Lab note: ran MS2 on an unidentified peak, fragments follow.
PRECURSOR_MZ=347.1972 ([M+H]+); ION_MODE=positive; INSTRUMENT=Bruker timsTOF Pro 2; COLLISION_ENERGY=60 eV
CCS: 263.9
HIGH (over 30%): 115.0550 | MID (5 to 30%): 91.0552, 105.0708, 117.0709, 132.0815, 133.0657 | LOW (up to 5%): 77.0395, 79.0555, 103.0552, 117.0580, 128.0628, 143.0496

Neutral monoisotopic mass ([M+H]+): 347.1972 - 1.0073 = 346.1899 Da
Of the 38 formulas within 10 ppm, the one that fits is C19H26N2O4 (+1.9 ppm, RDBE 8).
Annotated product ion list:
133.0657 C9H9O+, loss of C10H18N2O3
132.0815 C9H10N+, loss of C10H17NO4
117.0709 C9H9+, loss of C10H18N2O4
115.0550 C9H7+, loss of C10H20N2O4
105.0708 C8H9+, loss of C11H18N2O4
91.0552 C7H7+, loss of C12H20N2O4; benzyl/tropylium
Taken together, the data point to CCOC(=O)C1(NC(=O)CNC(=O)C(C)CC)CCc2ccccc21 (C19H26N2O4).
